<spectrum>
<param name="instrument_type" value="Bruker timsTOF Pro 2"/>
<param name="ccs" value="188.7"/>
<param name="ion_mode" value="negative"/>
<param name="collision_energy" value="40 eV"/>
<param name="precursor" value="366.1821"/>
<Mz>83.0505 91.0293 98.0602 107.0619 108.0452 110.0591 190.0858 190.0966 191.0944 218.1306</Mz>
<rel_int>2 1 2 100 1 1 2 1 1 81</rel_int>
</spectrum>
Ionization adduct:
[M-H]-
State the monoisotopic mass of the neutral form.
367.1896
Candidate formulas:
C21H25N3O3 (-0.6 ppm), C14H31ClN5O2P (-2.8 ppm), C16H25F4N3O2 (+3.0 ppm), C18H29N3O3S (-9.8 ppm); 48 CHNOPSFCl formulas within 10 ppm
Give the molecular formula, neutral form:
C21H25N3O3
Fragment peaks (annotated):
218.1306 C12H16N3O-, 107.0619 C6H7N2-
Which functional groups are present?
amide; methoxy; benzene ring; pyridine; piperidine
Elucidated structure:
COC(C(=O)N1CCCC(C(=O)Nc2cccc(C)n2)C1)c1ccccc1
